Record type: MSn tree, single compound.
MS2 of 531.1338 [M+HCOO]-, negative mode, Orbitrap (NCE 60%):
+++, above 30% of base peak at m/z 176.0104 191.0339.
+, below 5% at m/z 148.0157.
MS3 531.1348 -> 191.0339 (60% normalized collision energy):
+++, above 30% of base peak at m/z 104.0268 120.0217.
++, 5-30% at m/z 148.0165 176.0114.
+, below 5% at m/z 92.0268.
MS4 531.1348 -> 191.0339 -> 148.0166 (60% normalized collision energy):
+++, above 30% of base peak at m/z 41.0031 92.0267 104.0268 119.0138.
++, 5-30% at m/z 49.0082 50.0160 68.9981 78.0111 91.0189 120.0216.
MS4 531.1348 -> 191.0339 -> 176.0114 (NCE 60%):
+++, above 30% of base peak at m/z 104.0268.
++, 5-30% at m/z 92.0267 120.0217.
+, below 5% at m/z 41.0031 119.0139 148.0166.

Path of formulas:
C22H27O15- -(C12H20O11)-> C10H7O4- -(C2H3O)-> C8H4O3-
C22H27O15- -(C12H20O11)-> C10H7O4- -(CH3)-> C9H4O4-
1. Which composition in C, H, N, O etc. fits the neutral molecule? C21H26O13
2. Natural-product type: Shikimates and Phenylpropanoids > Coumarins
3. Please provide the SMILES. c1c(OC2OC(COC3OCC(O)C(O)C3O)C(O)C(O)C2O)c(OC)cc2ccc(=O)oc12
4. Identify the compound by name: Fabiatrin
